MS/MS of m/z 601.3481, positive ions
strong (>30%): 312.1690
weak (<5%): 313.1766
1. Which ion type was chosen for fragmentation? [2M+Na]+
2. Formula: C16H23N3O2
3. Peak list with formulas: 312.1690 C16H23N3NaO2+
4. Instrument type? Bruker timsTOF Pro 2
5. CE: 20 eV
6. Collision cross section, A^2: 267.7
